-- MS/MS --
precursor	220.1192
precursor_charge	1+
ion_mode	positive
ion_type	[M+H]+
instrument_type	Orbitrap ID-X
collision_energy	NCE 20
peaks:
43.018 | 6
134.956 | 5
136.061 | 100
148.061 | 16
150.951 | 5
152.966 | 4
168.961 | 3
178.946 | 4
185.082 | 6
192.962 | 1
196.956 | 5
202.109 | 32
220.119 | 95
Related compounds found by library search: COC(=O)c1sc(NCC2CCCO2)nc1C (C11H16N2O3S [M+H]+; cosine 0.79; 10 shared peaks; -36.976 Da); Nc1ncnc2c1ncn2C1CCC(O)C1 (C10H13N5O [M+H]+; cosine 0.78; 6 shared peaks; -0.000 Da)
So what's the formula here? C10H13N5O
Assign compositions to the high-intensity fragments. 202.109 C10H12N5+, 185.082 C10H9N4+, 148.061 C6H6N5+, 136.061 C5H6N5+
Which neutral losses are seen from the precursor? H2O (water) to 202.109
Any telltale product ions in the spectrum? 136.061 = protonated adenine
Compound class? Organoheterocyclic compounds / Imidazopyrimidines
Natural-product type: Alkaloids > Pseudoalkaloids
Propose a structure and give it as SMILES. CC(=CCNc1ncnc2nc[nH]c12)CO
Which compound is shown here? trans-Zeatin
Which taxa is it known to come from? Zea mays, Solanum lycopersicum, Arabidopsis thaliana, Agrobacterium tumefaciens and others
